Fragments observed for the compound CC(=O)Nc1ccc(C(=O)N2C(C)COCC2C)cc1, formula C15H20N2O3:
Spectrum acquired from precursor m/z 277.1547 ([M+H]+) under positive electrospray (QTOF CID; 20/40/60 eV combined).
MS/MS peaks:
{"masses": [277.1554, 162.0554, 121.0287, 120.0448, 92.0498, 65.0390],
 "heights": [22, 96, 13, 100, 37, 6],
 "ion": ["C15H21N2O3+", "C9H8NO2+", "", "C7H6NO+", "C6H6N+", "C5H5+"]}
Ion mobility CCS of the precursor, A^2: 167.0
